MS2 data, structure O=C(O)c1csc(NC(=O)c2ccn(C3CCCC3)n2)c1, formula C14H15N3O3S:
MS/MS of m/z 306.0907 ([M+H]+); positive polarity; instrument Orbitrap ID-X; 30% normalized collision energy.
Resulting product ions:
msms = {181.0970: 1.00, 95.0238: (0.35, "C4H3N2O+"), 126.0006: (0.20, "C5H4NOS+"), 163.0864: (0.19, "C9H11N2O+"), 113.0344: 0.16, 206.0923: 0.15, 165.1021: (0.10, "C9H13N2O+"), 194.1286: 0.07}
